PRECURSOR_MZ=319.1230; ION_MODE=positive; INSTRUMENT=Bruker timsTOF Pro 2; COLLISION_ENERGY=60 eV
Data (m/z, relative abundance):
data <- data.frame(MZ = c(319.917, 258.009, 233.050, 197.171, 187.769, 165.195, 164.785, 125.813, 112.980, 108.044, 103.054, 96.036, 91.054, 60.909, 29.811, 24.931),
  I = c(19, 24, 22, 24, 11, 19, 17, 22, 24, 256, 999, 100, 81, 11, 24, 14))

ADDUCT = [M+H]+
FORMULA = C15H18N4O2S
NAME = 2-(3-methanesulfinyl-4H-1,2,4-triazol-4-yl)-N-(1-phenylcyclobutyl)acetamide
SMILES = CS(=O)c1nncn1CC(=O)NC1(c2ccccc2)CCC1
